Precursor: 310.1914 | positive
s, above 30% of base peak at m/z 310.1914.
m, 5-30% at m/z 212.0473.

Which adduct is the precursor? [M+H]+. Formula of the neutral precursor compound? C19H23N3O. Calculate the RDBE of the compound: 10. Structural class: Benzodiazines. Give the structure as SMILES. Cc1nc2ccc(NC(=O)CC3CC4CCC3C4)cc2nc1C. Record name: 2-bicyclo[2.2.1]hept-2-yl-N-(2,3-dimethylquinoxalin-6-yl)acetamide. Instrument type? Orbitrap ID-X. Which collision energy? NCE 20.
